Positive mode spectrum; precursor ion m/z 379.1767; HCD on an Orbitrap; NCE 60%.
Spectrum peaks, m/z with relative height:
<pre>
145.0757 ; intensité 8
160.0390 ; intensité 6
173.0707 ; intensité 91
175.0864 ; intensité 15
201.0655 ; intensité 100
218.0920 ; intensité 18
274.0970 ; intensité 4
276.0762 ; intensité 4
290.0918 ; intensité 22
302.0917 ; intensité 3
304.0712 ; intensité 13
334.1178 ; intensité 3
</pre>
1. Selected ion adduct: [M+H]+
2. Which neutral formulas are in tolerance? C21H22N4O3 (+0.6 ppm), C19H24F2N4S (+1.2 ppm), C14H22N10OS (-1.2 ppm), C13H26F4N4O2S (-4.9 ppm); 45 CHNOPSFCl formulas within 5 ppm
3. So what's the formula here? C21H22N4O3
4. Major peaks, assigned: 274.0970 C17H12N3O+; 218.0920 C11H12N3O2+; 201.0655 C11H9N2O2+; 173.0707 C10H9N2O+; 145.0757 C9H9N2+
5. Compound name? Finerenone
6. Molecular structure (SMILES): c1(OCC)ncc(C)c2c1C(c1ccc(C#N)cc1OC)C(C(N)=O)=C(C)N2
